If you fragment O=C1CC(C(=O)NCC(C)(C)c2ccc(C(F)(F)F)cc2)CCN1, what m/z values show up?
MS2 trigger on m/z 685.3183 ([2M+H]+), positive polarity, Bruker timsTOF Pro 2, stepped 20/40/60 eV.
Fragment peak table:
mz	I(rel)
685.317	0.023
343.163	1.000
323.157	0.847
155.082	0.241
126.055	0.175
98.060	0.035
Ion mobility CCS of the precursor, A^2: 244.6
